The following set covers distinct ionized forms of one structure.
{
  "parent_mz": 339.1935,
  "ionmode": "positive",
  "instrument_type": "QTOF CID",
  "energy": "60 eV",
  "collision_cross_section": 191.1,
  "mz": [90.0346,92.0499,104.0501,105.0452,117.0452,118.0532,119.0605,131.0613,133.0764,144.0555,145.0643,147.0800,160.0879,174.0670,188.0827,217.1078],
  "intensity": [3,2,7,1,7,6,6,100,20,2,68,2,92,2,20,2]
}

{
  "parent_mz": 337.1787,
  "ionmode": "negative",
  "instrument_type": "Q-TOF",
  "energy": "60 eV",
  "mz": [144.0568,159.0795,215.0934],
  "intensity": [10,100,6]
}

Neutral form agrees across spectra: 338.1862 from 339.1935 as [M+H]+; 338.1860 from 337.1787 as [M-H]-.
formula: C18H22N6O
fragments: from the [M+H]+ precursor, 188.0827 C10H10N3O+, 160.0879 C9H10N3+, 133.0764 C8H9N2+, 131.0613 C8H7N2+, 104.0501 C7H6N+
smiles: CN(C)c1nc2cc(C(=O)N3CCCCC3c3cc[nH]n3)ccc2[nH]1
